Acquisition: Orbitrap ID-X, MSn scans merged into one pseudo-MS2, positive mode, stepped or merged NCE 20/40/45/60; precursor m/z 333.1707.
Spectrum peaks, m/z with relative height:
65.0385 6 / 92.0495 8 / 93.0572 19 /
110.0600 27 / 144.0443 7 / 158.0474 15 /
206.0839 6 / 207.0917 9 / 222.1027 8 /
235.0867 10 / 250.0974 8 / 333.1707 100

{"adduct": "[M+H]+", "neutral_mass": "332.1637", "precursor_ion": "C20H21N4O+", "fragments": "235.0867 C15H11N2O+; 110.0600 C6H8NO+; 93.0572 C6H7N+", "formula": "C20H20N4O", "rdbe": "13", "groups": "benzene ring; pyridine; indole", "smiles": "CCCCc1nnc(-c2cc3ccccc3n2Cc2ccccn2)o1"}
